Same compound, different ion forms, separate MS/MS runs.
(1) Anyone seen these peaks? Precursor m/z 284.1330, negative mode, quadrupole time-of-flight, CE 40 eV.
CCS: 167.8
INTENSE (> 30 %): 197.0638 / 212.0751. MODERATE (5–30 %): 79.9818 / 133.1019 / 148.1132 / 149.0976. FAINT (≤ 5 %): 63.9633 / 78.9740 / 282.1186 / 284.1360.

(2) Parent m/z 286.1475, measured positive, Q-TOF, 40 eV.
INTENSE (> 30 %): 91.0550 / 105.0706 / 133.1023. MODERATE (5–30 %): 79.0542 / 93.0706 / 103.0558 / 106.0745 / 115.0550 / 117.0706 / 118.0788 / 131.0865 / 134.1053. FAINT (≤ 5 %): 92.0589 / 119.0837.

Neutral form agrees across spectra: 285.1403 from 284.1330 as [M-H]-; 285.1402 from 286.1475 as [M+H]+.
FORMULA	C14H23NO3S
FRAGMENTS	from the [M-H]- precursor, 212.0751 C10H14NO2S-; 197.0638 C10H13O2S-; 133.1019 C10H13-; 79.9818 H2NO2S-; 63.9633 O2S-
SMILES	c1(S(=O)(=O)NC(CC)CO)cc(C(C)C)ccc1C
